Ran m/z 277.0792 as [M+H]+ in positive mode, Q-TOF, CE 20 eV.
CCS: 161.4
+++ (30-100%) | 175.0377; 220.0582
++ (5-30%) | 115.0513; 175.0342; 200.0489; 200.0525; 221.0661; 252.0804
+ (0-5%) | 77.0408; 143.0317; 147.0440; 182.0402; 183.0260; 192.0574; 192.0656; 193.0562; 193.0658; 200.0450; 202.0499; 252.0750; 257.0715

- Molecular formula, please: C11H11F3N2O3
- Interpreted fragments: 220.0582 C9H9F3NO2+, 175.0377 C8H6F3O+, 115.0513 C4H7N2O2+
- Functional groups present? amide; imide; urea; benzene ring; trifluoromethyl
- Name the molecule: 3-methyl-1-{2-[3-(trifluoromethyl)phenoxy]acetyl}urea
- Best-matching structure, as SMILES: CNC(=O)NC(=O)COc1cccc(C(F)(F)F)c1
